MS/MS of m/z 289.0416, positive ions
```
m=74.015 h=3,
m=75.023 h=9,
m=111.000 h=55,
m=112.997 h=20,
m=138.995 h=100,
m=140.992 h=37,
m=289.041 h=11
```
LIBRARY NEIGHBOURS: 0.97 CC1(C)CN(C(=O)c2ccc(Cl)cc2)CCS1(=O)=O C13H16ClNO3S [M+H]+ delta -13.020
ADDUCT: [M+H]+
FORMULA: C11H13ClN2O3S
FRAGMENTS: 138.995 C7H4ClO+, 111.000 C6H4Cl+, 75.023 C6H3+, 74.015 C6H2+
SMILES: NS(=O)(=O)C1CCN(C(=O)c2ccc(Cl)cc2)C1
INSTRUMENT: Bruker timsTOF Pro 2
COLLISION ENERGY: 20/40/60 eV combined
CCS: 160.0
